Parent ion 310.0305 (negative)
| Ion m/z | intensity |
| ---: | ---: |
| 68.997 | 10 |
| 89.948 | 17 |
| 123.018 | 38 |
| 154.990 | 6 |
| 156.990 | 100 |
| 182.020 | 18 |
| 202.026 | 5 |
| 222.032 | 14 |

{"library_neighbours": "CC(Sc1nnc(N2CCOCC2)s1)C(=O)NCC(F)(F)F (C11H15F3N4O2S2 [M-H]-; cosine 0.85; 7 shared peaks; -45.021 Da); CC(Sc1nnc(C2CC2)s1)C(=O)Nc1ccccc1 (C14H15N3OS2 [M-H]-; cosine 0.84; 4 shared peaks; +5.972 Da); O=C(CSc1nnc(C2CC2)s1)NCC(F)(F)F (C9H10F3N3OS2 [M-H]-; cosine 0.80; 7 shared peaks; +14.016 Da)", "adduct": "[M-H]-", "candidate_formulas": "C15H7ClFN5 (+1.2 ppm), C10H12F3N3OS2 (+1.2 ppm), C13H3F2N7O (+3.4 ppm), C13H6FN7S (-3.7 ppm); 73 CHNOPSFCl formulas within 10 ppm", "formula": "C10H12F3N3OS2", "fragments": "156.990 C5H5N2S2-, 68.997 CF3-", "smiles": "CC(Sc1nnc(C2CC2)s1)C(=O)NCC(F)(F)F", "instrument": "Bruker timsTOF Pro 2", "collision_energy": "40 eV", "ccs": "165.7"}
